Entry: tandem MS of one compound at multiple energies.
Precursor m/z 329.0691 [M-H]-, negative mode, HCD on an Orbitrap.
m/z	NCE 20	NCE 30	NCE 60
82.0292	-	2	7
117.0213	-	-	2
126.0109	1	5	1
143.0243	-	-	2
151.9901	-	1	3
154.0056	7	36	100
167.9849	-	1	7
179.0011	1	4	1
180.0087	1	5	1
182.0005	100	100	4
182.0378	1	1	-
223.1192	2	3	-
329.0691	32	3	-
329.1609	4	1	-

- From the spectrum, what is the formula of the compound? C17H15ClN2O3
- Can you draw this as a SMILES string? CC(NC(=O)Cn1c(=O)oc2ccc(Cl)cc21)c1ccccc1
